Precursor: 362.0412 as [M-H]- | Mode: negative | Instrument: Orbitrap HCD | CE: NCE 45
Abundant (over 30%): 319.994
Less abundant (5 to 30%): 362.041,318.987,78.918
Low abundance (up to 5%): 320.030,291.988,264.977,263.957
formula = C15H15BrFN5
fragments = 319.994 C12H8BrFN5-; 318.987 C12H7BrFN5-; 78.918 Br-
diagnostic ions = 78.918 = bromide
smiles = Cc1nc(-c2cnc(-c3ccc(Br)cc3F)[nH]2)n(C(C)C)n1
